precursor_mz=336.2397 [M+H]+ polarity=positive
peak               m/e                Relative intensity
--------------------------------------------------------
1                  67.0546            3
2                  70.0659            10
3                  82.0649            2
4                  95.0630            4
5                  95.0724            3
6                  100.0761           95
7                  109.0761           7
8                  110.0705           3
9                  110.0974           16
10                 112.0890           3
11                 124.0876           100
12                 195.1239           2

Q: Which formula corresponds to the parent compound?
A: C17H29N5O2
Q: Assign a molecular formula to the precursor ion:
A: C17H30N5O2+
Q: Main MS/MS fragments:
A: 124.0876 C6H10N3+, 110.0974 C7H12N+, 109.0761 C6H9N2+, 100.0761 C5H10NO+, 70.0659 C4H8N+, 67.0546 C5H7+
Q: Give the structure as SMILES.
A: Cc1n[nH]c(C)c1NC(=O)CN1CCCC(CN2CCOCC2)C1
Q: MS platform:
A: Bruker timsTOF Pro 2
Q: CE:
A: 60 eV
Q: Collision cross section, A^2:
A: 180.3
